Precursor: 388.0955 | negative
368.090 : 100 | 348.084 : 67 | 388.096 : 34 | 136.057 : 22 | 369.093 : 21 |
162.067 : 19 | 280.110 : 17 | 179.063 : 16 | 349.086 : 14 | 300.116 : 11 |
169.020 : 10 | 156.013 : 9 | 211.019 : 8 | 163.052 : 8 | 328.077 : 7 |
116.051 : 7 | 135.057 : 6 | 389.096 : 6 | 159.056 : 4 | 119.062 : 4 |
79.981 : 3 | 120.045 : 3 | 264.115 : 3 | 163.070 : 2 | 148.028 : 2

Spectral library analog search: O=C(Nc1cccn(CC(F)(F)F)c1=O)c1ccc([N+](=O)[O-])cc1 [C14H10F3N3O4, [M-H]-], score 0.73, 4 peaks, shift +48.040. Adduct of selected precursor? [M-H]-. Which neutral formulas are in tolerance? C19H20NO6P (-0.1 ppm), C16H18F3N3O3S (+1.7 ppm), C16H13F2N7O3 (-5.2 ppm), C16H16ClN7O3 (+6.3 ppm), C14H26ClFNO4PS (+9.0 ppm); 151 CHNOPSFCl formulas within 10 ppm. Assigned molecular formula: C16H18F3N3O3S. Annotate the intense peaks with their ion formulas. 368.090 C16H16F2N3O3S-, 348.084 C16H15FN3O3S-, 328.077 C16H14N3O3S-, 156.013 C6H6NO2S-, 136.057 C8H7FN-, 135.057 C7H7N2O-, 119.062 C7H7N2-, 116.051 C8H6N-. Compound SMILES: Cc1cc(C(=O)NCc2ccc(S(N)(=O)=O)cc2)c(C)n1CC(F)(F)F. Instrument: Bruker timsTOF Pro 2. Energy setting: 20/40/60 eV combined. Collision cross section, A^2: 178.2.
